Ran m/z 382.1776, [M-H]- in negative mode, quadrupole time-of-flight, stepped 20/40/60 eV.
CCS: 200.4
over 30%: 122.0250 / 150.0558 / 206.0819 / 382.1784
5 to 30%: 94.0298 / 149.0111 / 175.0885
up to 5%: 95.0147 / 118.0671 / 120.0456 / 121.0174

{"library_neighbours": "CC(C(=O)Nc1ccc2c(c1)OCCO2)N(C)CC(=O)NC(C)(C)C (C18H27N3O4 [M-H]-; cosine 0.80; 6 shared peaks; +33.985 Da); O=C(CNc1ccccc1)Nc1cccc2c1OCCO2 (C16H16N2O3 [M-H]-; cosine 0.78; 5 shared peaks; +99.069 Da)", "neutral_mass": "383.1845", "formula": "C21H25N3O4", "smiles": "CNC(=O)c1ccc(CN(C)C(C)C(=O)Nc2ccc3c(c2)OCCO3)cc1"}
